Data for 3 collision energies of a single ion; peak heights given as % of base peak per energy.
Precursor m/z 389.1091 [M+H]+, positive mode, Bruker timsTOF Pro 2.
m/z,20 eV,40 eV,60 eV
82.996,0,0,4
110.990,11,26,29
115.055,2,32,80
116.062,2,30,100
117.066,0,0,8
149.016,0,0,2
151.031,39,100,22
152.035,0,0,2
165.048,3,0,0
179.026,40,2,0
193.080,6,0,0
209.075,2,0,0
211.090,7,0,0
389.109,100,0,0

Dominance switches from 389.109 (C20H22ClN2O2S+) to 116.062 (C9H8+) across the collision energy range.
Base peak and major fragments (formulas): 179.026 C10H8ClO+, 151.031 C9H8Cl+, 116.062 C9H8+, 115.055 C9H7+, 110.990 C5H3OS+
Proposed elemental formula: C20H21ClN2O2S
Tentative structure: O=C(c1ccsc1)N1CCCN(C(=O)C2(c3cccc(Cl)c3)CC2)CC1
